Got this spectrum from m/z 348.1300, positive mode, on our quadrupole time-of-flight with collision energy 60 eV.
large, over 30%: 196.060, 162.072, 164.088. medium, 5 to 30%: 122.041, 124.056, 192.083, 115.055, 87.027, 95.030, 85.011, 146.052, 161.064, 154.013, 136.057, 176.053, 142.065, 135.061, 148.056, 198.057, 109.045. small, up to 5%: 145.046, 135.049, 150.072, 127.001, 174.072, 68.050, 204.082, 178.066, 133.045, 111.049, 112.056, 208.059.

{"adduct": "[M+H]+", "formula": "C16H18FN5OS", "smiles": "O=C1C(SCc2nnnn2C2CC2)CCCN1c1cccc(F)c1"}
